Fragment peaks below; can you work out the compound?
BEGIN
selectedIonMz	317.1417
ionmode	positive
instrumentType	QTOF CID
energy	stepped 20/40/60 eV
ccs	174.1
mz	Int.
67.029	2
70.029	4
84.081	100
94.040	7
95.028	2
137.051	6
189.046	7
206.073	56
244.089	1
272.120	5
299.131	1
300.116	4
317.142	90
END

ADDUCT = [M+H]+
FORMULA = C16H17FN4O2
SMILES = O=C1NCCCCC1Nc1nccc(Oc2ccc(F)cc2)n1
